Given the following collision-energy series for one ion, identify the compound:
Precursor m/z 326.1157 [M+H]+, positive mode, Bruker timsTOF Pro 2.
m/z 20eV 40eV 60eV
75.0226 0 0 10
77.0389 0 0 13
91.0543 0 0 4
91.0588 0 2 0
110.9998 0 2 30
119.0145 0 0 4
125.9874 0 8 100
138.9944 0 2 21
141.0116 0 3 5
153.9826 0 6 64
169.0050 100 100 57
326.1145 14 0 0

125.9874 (C6H3ClO+) becomes the base peak at high energy, while 169.0050 (C8H6ClO2+) holds that role at low energy.
Formula	C16H20ClNO4
Name	2-chloro-N-[(1R,3R)-3-hydroxy-7-oxaspiro[3.5]nonan-1-yl]-6-methoxybenzamide
Smiles	COc1cccc(Cl)c1C(=O)NC1CC(O)C12CCOCC2
